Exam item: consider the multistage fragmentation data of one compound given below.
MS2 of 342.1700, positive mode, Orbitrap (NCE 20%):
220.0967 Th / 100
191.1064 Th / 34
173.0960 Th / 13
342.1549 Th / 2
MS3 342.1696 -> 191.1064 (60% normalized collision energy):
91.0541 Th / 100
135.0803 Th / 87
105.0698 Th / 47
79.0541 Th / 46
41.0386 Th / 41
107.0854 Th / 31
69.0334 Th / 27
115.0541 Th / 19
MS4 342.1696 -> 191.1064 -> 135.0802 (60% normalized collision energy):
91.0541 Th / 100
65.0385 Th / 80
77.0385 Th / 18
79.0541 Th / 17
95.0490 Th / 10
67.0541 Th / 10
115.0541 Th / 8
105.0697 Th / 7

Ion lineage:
C20H24NO4+ -(C8H9NO2)-> C12H15O2+ -(C3H4O)-> C9H11O+
- Which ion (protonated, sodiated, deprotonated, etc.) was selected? [M+H]+
- Suggest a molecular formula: C20H23NO4
- Report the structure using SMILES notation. COC(=O)c1cccc(NC(=O)CCCOc2ccc(C)cc2C)c1
- Chemical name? methyl 3-{[4-(2,4-dimethylphenoxy)butanoyl]amino}benzoate
